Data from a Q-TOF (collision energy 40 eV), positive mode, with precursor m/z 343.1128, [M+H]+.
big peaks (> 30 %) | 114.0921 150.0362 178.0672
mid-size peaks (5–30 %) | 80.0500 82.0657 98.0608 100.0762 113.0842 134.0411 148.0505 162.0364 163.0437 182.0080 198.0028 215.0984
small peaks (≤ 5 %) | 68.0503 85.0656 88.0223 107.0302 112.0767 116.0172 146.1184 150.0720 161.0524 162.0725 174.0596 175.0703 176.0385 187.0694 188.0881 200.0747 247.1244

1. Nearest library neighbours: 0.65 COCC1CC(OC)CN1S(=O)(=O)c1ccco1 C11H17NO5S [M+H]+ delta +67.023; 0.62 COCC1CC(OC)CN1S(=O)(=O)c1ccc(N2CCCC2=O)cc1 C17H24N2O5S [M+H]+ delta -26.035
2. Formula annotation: C15H19FN2O4S
3. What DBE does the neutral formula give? 7
4. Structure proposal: COCC1CC(OC)CN1S(=O)(=O)c1c[nH]c2cccc(F)c12
5. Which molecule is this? 4-fluoro-3-{[(2S,4S)-4-methoxy-2-(methoxymethyl)pyrrolidin-1-yl]sulfonyl}-1H-indole
